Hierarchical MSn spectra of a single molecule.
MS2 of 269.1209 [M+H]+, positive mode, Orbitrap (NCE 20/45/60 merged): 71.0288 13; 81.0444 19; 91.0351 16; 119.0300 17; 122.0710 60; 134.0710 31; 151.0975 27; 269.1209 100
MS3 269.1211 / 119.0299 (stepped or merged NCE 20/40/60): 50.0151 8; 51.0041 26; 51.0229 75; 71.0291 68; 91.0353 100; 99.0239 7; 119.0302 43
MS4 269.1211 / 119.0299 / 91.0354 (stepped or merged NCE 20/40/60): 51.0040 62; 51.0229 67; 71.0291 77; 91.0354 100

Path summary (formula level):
C12H15F2N4O+, minus C7H10N4 gives C5H5F2O+, minus CO gives C4H5F2+
{"formula": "C12H14F2N4O", "smiles": "Nc1ncc2c(n1)CCN(C(=O)C1CC1C(F)F)C2"}
